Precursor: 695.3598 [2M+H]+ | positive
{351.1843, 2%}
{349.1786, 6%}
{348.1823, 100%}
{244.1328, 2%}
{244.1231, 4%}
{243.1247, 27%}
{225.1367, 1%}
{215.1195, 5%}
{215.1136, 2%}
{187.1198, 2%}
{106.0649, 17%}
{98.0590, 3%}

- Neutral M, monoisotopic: 347.1746
- Which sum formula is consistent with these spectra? C20H21N5O
- Best-matching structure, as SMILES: CC(c1cccnc1)N(C(=O)Cn1cc(-c2ccccc2)nn1)C1CC1
- Instrument: Bruker timsTOF Pro 2
- Energy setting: stepped 20/40/60 eV
- Collision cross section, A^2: 250.8
